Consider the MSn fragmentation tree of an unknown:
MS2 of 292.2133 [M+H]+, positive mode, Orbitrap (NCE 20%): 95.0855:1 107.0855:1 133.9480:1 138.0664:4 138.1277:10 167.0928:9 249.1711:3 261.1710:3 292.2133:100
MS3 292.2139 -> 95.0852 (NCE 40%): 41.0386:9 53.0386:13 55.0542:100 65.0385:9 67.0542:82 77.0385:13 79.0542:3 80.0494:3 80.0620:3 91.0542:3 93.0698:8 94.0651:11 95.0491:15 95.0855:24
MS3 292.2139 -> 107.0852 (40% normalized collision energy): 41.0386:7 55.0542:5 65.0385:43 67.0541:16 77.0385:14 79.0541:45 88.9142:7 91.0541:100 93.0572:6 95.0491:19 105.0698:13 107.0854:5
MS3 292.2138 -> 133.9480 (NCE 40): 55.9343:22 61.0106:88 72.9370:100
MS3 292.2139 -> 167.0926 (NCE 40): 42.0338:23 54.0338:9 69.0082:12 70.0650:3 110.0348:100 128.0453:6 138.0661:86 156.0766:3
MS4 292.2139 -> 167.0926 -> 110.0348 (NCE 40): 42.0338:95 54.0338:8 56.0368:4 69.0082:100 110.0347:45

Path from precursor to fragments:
C15H26N5O+ -(C8H15N5O)-> C7H11+
C15H26N5O+ -(C7H15N5O)-> C8H11+
C15H26N5O+ -(C8H15N)-> C7H11N4O+ -(C3H7N)-> C4H4N3O+
{"formula": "C15H25N5O", "smiles": "CCn1nc(C)c(C(=O)N2CCC3(CCCN3C)CC2)n1"}
